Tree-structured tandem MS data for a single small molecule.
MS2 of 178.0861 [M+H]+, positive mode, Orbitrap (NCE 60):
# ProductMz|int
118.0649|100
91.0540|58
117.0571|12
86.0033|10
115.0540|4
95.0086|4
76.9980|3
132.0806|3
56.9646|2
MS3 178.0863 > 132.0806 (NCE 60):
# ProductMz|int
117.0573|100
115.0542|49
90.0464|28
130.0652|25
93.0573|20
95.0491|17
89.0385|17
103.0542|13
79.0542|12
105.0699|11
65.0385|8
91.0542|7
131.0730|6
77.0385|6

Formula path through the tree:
C10H12NO2+ -(CH2O2)-> C9H10N+
Question: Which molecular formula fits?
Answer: C10H11NO2
Question: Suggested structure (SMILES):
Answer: O=C(O)CC1CNc2ccccc21
